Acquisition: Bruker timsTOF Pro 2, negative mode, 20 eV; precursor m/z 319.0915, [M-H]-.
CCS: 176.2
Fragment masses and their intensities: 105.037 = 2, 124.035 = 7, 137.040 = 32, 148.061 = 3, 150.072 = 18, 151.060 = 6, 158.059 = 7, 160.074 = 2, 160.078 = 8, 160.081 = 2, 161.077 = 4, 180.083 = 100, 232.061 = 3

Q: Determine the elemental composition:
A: C16H17FN2O2S
Q: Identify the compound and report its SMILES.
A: O=C(NCc1cccs1)N1CCOC(c2cccc(F)c2)C1
